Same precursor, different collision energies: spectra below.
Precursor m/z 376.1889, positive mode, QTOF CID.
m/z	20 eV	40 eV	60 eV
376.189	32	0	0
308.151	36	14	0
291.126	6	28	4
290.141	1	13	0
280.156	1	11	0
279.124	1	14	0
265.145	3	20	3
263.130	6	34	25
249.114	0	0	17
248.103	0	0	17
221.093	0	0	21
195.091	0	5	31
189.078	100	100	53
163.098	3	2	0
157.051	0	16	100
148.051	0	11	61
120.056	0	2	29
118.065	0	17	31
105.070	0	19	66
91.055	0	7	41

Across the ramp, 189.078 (C9H9N4O+) is the base peak at the low end and 157.051 (C8H5N4+) at the high end.
Adduct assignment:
[M+H]+
Formula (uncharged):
C20H21N7O
Connectivity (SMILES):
c1ccc(Cn2cccn2)cc1CNC(=O)c1cn(C)nc1-c1cnn(C)c1
